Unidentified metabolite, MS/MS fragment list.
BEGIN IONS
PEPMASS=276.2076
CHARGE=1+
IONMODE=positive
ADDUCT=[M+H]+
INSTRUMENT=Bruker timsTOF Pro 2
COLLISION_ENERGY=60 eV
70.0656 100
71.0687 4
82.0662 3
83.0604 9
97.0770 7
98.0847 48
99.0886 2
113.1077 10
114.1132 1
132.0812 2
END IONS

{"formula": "C16H25N3O", "smiles": "N1(CC(=O)Nc2cccc(C(C)C)c2)CCN(C)CC1"}
